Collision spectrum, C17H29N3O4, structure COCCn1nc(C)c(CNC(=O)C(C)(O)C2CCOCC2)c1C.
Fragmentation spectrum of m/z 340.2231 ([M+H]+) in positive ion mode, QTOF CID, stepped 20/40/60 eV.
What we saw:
S, above 30% of base peak: 167.1184. M, 5-30%: 109.0763 135.0921 155.1183 340.2236. W, below 5%: 123.0919 210.1238.
Ion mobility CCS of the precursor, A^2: 177.4
